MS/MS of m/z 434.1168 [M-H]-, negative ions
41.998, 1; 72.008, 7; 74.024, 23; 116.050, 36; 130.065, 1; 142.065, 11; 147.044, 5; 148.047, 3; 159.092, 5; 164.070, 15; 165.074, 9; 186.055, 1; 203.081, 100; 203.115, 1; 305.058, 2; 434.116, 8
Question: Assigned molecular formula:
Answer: C23H21N3O4S
Question: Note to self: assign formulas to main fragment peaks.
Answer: 203.081 C11H11N2O2-; 116.050 C8H6N-; 74.024 C2H4NO2-
Question: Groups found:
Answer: carboxylic acid; amide; methoxy; benzene ring; indole; thiazole
Question: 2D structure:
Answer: COc1ccc(-c2nc(CC(=O)NC(Cc3c[nH]c4ccccc34)C(=O)O)cs2)cc1
Question: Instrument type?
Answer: Orbitrap ID-X
Question: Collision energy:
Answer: stepped or merged NCE 20/30/60
